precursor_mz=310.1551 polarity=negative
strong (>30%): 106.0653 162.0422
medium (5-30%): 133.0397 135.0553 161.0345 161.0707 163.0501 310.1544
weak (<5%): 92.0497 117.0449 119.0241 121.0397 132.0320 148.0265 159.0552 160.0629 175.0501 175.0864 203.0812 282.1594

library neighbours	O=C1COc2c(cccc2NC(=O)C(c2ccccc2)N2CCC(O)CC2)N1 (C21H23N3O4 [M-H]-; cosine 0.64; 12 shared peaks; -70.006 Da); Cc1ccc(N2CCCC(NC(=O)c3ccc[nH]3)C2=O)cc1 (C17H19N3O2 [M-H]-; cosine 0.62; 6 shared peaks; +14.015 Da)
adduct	[M-H]-
neutral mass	311.1634
formula	C18H21N3O2
fragments	163.0501 C8H7N2O2-, 162.0422 C8H6N2O2-, 135.0553 C7H7N2O-, 133.0397 C7H5N2O-, 106.0653 C7H8N-
groups	lactam, aniline nitrogen, benzene ring
smiles	c1cccc(N(C)CCCNc2cccc3c2NC(=O)CO3)c1
instrument	Orbitrap ID-X
collision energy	NCE 45%
